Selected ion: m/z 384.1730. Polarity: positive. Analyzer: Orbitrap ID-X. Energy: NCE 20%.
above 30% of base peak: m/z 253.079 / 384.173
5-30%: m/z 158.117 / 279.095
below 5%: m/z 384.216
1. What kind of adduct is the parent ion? [M+H]+
2. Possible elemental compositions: C16H26ClN7S (-0.4 ppm), C12H25N5O9 (+1.3 ppm), C21H25N3O2S (-2.7 ppm), C19H24F3N3S (+3.7 ppm), C18H26ClF4NO (+4.7 ppm); 43 CHNOPSFCl formulas within 5 ppm
3. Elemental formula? C21H25N3O2S
4. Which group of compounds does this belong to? Organoheterocyclic compounds > Benzothiazepines > Dibenzothiazepines
5. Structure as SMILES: OCCOCCN1CCN(C2=Nc3ccccc3Sc3ccccc32)CC1
6. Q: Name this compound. quetiapine
